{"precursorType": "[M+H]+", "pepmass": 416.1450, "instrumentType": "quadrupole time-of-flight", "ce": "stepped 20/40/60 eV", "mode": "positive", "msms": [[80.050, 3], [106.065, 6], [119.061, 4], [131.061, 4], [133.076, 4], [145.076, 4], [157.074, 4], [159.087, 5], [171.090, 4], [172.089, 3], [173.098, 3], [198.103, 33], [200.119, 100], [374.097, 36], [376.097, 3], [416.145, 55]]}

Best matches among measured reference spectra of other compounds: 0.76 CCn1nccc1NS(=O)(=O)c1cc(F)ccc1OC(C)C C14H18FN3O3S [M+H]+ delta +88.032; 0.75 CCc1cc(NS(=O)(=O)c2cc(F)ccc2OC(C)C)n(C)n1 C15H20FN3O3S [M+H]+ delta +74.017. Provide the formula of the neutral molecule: C21H22FN3O3S. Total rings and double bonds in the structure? 12. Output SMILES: c1(OC(C)C)ccc(F)cc1S(=O)(=O)Nc1cc(C2CC2)nn1-c1ccccc1.
